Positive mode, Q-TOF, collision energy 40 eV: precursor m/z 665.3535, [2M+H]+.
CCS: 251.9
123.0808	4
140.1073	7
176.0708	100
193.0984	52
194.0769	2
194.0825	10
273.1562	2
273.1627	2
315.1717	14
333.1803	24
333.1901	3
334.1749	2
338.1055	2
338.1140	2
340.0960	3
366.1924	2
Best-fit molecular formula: C18H24N2O4. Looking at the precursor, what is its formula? C36H49N4O8+. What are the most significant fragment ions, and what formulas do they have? 333.1803 C18H25N2O4+; 315.1717 C18H23N2O3+; 193.0984 C10H13N2O2+; 176.0708 C10H10NO2+; 140.1073 C8H14NO+; 123.0808 C8H11O+. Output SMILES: OC(=O)CC1(NC(=O)c2cccc(NC(C)=O)c2C)CCCCC1.
